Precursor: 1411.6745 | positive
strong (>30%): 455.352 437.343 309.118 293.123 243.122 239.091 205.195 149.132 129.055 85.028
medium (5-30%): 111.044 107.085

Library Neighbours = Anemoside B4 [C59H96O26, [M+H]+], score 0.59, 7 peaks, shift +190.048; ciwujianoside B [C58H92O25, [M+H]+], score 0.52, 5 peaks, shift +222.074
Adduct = [M+H]+
Neutral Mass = 1410.6667
Formula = C66H106O32
Precursor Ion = C66H107O32+
Fragments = 309.118 C12H21O9+; 293.123 C12H21O8+; 129.055 C6H9O3+; 111.044 C6H7O2+; 85.028 C4H5O2+
Class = Prenol lipids / Terpene glycosides
Smiles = C1CC(OC2OC(C(=O)O)C(O)C(O)C2OC2OC(CO)C(O)C(OC3OC(C)C(O)C(O)C3O)C2O)C(C)(CO)C2CCC3(C)C(CC=C4C5CC(C)(C)CCC5(C(=O)OC5OC(CO)C(O)C(O)C5OC5OC(C)C(OC6OC(C)C(O)C(O)C6O)C(O)C5O)CCC43C)C12C
Instrument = Orbitrap ID-X, MSn scans merged into one pseudo-MS2
Collision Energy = NCE 15/20/40/60 merged
